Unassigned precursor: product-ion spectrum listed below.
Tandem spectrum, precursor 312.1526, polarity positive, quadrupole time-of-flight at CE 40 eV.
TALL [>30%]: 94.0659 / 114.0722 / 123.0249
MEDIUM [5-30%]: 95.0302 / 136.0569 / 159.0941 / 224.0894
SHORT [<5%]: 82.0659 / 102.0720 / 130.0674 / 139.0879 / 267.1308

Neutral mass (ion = [M+H]+): 312.1526 - 1.0073 = 311.1453 Da.
Formula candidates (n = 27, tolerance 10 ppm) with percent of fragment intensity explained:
C8H19F2N9S +0.3 ppm, 95%
C16H23FNO2P +0.9 ppm, 93%
C15H19F2N3O2 +2.5 ppm, 100%
C18H18FN3O +6.2 ppm, 100%
NOTE: C15H19F2N3O2 and C18H18FN3O tie on coverage -> reporting C15H19F2N3O2 (+2.5 ppm, RDBE 7)
The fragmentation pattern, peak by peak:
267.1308 C14H17F2N2O+, loss of formamide (or NH3 + CO) (CH3NO)
224.0894 C12H12F2NO+, loss of C3H8N2O
159.0941 C7H12FN2O+, loss of C8H8FNO
130.0674 C6H9FNO+, loss of C9H11FN2O
114.0722 C6H9FN+, loss of C9H11FN2O2
82.0659 C5H8N+, loss of C10H12F2N2O2
Conclusion: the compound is CN(CC1CC(F)CN1CC(N)=O)C(=O)c1ccccc1F, formula C15H19F2N3O2.
